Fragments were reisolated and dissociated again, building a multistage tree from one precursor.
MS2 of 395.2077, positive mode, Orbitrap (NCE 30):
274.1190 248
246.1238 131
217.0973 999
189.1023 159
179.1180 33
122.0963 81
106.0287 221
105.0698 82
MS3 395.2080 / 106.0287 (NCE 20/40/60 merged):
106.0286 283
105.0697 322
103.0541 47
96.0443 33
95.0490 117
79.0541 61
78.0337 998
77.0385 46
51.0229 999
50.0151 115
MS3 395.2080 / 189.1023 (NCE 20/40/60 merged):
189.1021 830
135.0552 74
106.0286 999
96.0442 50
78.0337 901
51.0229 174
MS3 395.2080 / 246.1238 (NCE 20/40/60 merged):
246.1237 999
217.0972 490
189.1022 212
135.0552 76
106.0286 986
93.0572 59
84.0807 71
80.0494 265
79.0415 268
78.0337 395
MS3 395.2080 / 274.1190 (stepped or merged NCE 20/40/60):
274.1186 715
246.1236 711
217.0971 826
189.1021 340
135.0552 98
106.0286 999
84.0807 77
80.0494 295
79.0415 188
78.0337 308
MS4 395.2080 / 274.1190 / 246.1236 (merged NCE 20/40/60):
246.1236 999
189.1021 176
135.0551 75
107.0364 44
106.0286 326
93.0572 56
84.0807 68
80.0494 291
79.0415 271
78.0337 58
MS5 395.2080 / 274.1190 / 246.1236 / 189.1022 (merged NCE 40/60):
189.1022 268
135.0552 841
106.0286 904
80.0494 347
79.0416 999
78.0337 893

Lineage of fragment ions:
C22H27N4O3+, minus C16H23N3O2 gives C6H4NO+
C22H27N4O3+, minus C11H14N2O2 gives C11H13N2O+
C22H27N4O3+, minus C9H11NO gives C13H16N3O2+
C22H27N4O3+, minus C8H11N gives C14H16N3O3+, minus CO gives C13H16N3O2+, minus C2H3NO gives C11H13N2O+
What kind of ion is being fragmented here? [M+H]+. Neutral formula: C22H26N4O3. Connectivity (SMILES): O=C(CNC(=O)C1CCCN(C(=O)c2ccncc2)C1)NCCc1ccccc1.
